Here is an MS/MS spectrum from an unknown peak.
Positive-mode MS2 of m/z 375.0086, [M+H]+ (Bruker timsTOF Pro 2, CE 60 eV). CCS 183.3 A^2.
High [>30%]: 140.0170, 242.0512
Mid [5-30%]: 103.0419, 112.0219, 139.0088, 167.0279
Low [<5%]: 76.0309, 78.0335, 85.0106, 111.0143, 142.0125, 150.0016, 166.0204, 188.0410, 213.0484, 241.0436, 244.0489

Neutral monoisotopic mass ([M+H]+): 375.0086 - 1.0073 = 374.0013 Da
formula_candidates=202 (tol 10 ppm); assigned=C14H9F3N2O3S2; error=+1.8 ppm; rdbe=10
Key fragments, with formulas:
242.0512 C13H10N2OS+, loss of CF3O2S
241.0436 C13H9N2OS+, loss of CHF3O2S
76.0309 C6H4+, loss of C8H6F3N2O3S2
ID: Cc1csc2c(Oc3ccc(S(=O)(=O)C(F)(F)F)cc3)ncnc12  FORMULA: C14H9F3N2O3S2
